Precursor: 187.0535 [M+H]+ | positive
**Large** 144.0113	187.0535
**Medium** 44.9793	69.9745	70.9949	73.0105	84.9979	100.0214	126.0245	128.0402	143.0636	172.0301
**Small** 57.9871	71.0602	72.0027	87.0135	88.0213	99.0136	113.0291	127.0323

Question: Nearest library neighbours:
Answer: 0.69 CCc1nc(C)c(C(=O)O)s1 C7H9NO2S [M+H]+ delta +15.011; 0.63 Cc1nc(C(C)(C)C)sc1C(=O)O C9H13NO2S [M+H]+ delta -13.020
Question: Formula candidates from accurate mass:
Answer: C7H10N2O2S (-0.4 ppm), C5H4F2N6 (-1.8 ppm), C7H7F5 (-3.1 ppm), C15H6 (-3.9 ppm); 6 CHNOPSFCl formulas within 5 ppm
Question: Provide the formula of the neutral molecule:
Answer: C7H10N2O2S
Question: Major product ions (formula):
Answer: 144.0113 C5H6NO2S+, 143.0636 C6H11N2S+, 128.0402 C5H8N2S+, 100.0214 C4H6NS+, 84.9979 C3H3NS+
Question: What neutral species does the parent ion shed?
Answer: CO2 (carbon dioxide) to 143.0636
Question: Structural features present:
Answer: carboxylic acid, thiazole
Question: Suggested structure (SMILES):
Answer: Cc1nc(N(C)C)sc1C(=O)O
Question: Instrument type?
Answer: Orbitrap ID-X, MSn scans merged into one pseudo-MS2
Question: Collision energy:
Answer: merged NCE 20/40/45/60
